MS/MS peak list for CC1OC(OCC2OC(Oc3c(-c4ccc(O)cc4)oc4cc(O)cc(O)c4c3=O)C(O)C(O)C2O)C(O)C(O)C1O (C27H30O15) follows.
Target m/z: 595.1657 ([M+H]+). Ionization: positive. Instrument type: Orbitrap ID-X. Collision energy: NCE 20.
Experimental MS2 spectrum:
picco 71.049: 0.06 = C4H7O+
picco 85.028: 0.13 = C4H5O2+
picco 129.054: 0.10 = C6H9O3+
picco 287.056: 1.00 = C15H11O6+
